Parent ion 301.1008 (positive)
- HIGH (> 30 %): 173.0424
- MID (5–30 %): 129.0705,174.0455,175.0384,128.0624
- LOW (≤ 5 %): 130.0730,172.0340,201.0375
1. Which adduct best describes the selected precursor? [M+H]+
2. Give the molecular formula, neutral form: C16H16N2O2S
3. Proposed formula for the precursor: C16H17N2O2S+
4. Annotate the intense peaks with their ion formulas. 173.0424 C11H9S+, 129.0705 C10H9+, 128.0624 C10H8+
5. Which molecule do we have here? 1-[2-(naphthalen-2-ylsulfanyl)acetyl]-3-(prop-2-en-1-yl)urea
6. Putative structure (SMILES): C=CCNC(=O)NC(=O)CSc1ccc2ccccc2c1
7. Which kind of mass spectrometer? Bruker timsTOF Pro 2
8. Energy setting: 40 eV
9. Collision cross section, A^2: 163.7
